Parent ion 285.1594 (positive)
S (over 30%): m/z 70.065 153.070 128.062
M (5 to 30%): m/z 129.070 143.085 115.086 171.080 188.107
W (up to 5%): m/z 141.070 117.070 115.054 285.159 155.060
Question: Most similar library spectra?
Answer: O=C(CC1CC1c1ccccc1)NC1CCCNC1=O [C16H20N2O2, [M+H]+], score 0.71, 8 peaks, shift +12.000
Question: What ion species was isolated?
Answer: [M+H]+
Question: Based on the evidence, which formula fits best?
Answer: C17H20N2O2
Question: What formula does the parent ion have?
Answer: C17H21N2O2+
Question: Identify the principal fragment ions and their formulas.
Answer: 188.107 C12H14NO+, 171.080 C12H11O+, 153.070 C12H9+, 143.085 C11H11+, 129.070 C10H9+, 128.062 C10H8+, 115.086 C5H11N2O+, 70.065 C4H8N+
Question: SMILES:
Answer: C#CCOC1Cc2ccccc2C1NC(=O)C1CCCN1
Question: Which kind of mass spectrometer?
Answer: Orbitrap ID-X
Question: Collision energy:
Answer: 30% (normalized)
